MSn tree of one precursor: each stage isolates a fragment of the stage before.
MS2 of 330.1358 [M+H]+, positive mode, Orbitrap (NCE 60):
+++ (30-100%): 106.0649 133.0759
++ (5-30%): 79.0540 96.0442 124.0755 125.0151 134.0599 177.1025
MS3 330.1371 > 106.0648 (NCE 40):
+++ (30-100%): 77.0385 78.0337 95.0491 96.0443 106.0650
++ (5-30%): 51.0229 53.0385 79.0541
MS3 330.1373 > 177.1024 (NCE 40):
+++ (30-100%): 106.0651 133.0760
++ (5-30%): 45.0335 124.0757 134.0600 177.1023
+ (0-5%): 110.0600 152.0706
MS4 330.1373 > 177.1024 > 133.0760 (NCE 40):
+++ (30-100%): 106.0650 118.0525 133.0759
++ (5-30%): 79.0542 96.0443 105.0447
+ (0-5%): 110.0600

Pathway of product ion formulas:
C18H21ClN3O+ -(C11H13ClN2O)-> C7H8N+
C18H21ClN3O+ -(C8H8ClN)-> C10H13N2O+ -(C2H4O)-> C8H9N2+
formula	C18H20ClN3O
smiles	c1(Cl)cccc(C2CNCCN2C(=O)c2ncccc2CC)c1
